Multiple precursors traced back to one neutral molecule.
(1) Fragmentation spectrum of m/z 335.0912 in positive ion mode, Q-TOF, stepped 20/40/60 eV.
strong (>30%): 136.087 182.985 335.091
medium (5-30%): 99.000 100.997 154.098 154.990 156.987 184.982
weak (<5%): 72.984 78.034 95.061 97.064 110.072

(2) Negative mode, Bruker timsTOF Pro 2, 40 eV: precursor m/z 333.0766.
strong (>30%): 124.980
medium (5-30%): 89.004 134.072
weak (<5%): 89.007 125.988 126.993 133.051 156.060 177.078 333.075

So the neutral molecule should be 334.0839 from 335.0912 as [M+H]+, 334.0839 from 333.0766 as [M-H]-.
{"formula": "C15H15ClN4O3", "fragments": "from the [M-H]- precursor, 134.072 C7H8N3-; 124.980 C6H2ClO-; 89.004 C6HO-", "smiles": "Cc1nnc2n1CC(NC(=O)c1cc(Cl)c3c(c1)OCO3)CC2", "name": "7-chloro-N-{3-methyl-5H,6H,7H,8H-[1,2,4]triazolo[4,3-a]pyridin-6-yl}-1,3-dioxaindane-5-carboxamide"}
